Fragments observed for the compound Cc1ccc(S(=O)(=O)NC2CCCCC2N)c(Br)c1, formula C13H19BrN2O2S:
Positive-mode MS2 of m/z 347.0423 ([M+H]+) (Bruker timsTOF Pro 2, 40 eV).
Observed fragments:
79.0546 : 13
81.0698 : 25
90.0467 : 9
98.0967 : 33
168.9652 : 100
184.9598 : 12
196.9712 : 26
232.9272 : 49
Collision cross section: 170.5
